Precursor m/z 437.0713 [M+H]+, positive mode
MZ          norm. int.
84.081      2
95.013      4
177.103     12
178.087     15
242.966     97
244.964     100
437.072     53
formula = C19H21BrN2O5
fragments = 242.966 C9H8BrO3+, 178.087 C10H12NO2+, 177.103 C10H13N2O+, 95.013 C5H3O2+
smiles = COc1cc(C(=O)NC2CCN(C(=O)c3ccoc3)CC2)cc(OC)c1Br
instrument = Bruker timsTOF Pro 2
collision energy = 20 eV
ccs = 199.1
